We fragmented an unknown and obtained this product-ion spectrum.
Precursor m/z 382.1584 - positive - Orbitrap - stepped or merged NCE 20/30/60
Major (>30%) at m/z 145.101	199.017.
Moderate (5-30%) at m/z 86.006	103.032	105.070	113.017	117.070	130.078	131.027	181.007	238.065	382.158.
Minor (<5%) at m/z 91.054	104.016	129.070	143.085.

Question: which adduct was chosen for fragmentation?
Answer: [M+H]+
Question: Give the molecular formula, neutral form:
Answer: C21H23N3O2S
Question: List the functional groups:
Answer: amide, thioether, benzene ring, pyrimidine
Question: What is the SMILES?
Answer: Cc1ccccc1C1CC(N(C(=O)c2cnc3n(c2=O)CCS3)C2CC2)C1
